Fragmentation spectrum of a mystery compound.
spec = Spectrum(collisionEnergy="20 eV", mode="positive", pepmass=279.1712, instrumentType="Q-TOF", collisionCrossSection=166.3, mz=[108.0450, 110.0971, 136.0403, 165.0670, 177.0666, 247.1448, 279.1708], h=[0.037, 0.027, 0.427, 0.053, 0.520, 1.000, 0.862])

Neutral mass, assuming [M+H]+: 279.1712 - 1.0073 = 278.1639 Da.
How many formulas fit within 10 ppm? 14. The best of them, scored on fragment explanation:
C8H22N8OS +0.7 ppm, 50%
C15H22N2O3 +3.2 ppm, 100%
C10H23ClN6O +6.2 ppm, 98%
C8H19FN8O2 +8.7 ppm, 75%
Result: C15H22N2O3 (+3.2 ppm, RDBE 6). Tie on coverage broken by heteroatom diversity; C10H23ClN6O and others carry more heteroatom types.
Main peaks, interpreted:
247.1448 C14H19N2O2+, loss of methanol (CH4O)
177.0666 C9H9N2O2+, loss of C6H14O
165.0670 C8H9N2O2+, loss of C7H14O
136.0403 C7H6NO2+, loss of C8H17NO
108.0450 C6H6NO+, loss of C9H17NO2
What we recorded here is 4-[3-(methoxymethyl)azepane-1-carbonyl]-6-methylpyridin-2-ol, with formula C15H22N2O3 and SMILES COCC1CCCCN(C(=O)c2cc(C)nc(O)c2)C1.
